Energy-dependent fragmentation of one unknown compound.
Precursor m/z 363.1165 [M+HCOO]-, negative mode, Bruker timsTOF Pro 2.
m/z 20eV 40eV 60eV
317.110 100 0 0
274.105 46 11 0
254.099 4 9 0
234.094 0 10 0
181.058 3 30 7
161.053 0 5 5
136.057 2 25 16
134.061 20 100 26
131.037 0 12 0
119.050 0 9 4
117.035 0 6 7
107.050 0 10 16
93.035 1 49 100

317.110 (C17H15F2N2O2-) dominates at low energy and 93.035 (C6H5O-) at high energy.
Write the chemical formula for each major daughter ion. 317.110 C17H15F2N2O2-; 274.105 C16H14F2NO-; 181.058 C9H7F2N2-; 136.057 C8H7FN-; 134.061 C8H8NO-; 131.037 C8H5NO-; 107.050 C7H7O-; 93.035 C6H5O-. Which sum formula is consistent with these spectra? C17H16F2N2O2. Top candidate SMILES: O=C(NCc1ccc(C(F)F)cc1)NC1COc2ccccc21.
